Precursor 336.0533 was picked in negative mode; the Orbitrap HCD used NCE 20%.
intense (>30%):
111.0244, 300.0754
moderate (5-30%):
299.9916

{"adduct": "[M+Cl]-", "formula": "C13H11F4N3O", "rdbe": "8", "smiles": "Fc1ccc(OCCNc2cc(C(F)(F)F)ncn2)cc1"}
